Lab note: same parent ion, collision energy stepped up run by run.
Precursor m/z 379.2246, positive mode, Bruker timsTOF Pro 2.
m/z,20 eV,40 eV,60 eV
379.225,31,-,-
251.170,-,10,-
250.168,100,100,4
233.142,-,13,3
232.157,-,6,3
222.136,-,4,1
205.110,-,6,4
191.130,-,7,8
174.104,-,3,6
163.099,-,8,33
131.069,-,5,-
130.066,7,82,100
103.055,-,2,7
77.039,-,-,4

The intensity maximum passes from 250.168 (C12H20N5O+) at low energy to 130.066 (C9H8N+) at high energy.
Adduct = [M+H]+
Fragments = 250.168 C12H20N5O+; 233.142 C12H17N4O+; 163.099 C8H11N4+; 130.066 C9H8N+
Formula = C21H26N6O
Smiles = CNC(=O)c1nc(C)c(C)c(N2CCC(NCc3cccc4[nH]ccc34)C2)n1
